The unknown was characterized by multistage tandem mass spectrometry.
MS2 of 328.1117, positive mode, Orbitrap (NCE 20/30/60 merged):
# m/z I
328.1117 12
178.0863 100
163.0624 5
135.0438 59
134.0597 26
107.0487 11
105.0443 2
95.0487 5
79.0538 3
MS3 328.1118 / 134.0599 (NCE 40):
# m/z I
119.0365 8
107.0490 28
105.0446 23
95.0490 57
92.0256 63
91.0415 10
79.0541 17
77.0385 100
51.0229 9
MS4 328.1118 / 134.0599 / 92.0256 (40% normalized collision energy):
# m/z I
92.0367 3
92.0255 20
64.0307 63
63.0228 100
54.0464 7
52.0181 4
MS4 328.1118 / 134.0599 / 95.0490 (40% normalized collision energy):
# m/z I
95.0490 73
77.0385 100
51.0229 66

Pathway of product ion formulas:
C17H18N3O2S+, minus C9H10N2OS gives C8H8NO+, minus C2H4N gives C6H4O+
C17H18N3O2S+, minus C9H10N2OS gives C8H8NO+, minus C2HN gives C6H7O+
Adduct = [M+H]+
Formula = C17H17N3O2S
Smiles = COc1ccccc1C(=O)NCCn1ccc(-c2cccs2)n1
